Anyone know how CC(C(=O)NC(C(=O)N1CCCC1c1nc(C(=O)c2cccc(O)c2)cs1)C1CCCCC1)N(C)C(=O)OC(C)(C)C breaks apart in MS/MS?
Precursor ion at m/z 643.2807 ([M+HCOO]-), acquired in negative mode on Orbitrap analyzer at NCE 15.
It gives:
597.2729(100%) (C31H41N4O6S-)
523.1998(43%)
497.2213(9%)
